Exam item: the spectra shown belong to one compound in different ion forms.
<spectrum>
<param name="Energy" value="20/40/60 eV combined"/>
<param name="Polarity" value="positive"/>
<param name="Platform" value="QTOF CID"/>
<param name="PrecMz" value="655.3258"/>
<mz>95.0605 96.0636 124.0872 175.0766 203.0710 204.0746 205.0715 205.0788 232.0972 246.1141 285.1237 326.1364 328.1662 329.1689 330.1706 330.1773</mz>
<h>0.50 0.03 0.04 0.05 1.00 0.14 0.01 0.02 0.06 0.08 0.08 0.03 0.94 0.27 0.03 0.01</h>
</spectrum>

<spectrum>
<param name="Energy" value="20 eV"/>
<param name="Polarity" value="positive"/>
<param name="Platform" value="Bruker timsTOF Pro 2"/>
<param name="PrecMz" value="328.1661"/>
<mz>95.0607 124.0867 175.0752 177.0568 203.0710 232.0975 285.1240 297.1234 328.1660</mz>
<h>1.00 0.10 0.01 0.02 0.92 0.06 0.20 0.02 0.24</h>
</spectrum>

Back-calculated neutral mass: 327.1593 from 655.3258 as [2M+H]+; 327.1588 from 328.1661 as [M+H]+.
1. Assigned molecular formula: C18H21N3O3
2. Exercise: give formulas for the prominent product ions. from the [M+H]+ precursor, 232.0975 C13H14NO3+, 203.0710 C12H11O3+, 124.0867 C6H10N3+, 95.0607 C5H7N2+
3. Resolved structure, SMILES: CCOc1ccc2c(c1)C=C(C(=O)N(C)Cc1cnn(C)c1)CO2
4. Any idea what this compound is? 6-ethoxy-N-methyl-N-[(1-methyl-1H-pyrazol-4-yl)methyl]-2H-chromene-3-carboxamide
